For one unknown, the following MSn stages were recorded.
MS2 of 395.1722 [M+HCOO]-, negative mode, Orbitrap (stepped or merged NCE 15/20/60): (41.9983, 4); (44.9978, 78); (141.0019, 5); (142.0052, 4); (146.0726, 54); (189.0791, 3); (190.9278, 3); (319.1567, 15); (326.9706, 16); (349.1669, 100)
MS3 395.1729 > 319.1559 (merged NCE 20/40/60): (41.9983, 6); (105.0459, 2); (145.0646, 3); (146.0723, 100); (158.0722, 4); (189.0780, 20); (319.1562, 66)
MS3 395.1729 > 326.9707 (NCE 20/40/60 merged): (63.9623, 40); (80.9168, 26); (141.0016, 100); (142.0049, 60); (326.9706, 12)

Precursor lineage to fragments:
C21H23N4O4- -(C2H4O3)-> C19H19N4O-
Molecular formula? C20H22N4O2
Suggested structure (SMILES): Cc1cc(C(=O)N2CCC(CO)(c3ccccc3)C2)c2c(C)[nH]nc2n1
